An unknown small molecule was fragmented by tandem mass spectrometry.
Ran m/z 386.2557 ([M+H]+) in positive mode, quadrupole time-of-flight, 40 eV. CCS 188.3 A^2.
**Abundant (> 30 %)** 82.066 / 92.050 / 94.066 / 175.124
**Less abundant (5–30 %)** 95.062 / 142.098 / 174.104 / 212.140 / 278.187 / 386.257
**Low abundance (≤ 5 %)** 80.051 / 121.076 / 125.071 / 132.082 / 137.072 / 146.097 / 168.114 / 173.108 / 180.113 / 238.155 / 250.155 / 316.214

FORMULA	C21H31N5O2
SMILES	CC(C)C(=O)N1CCC2C(C1)NC(=O)N2C1CCN(Cc2cccnc2)CC1
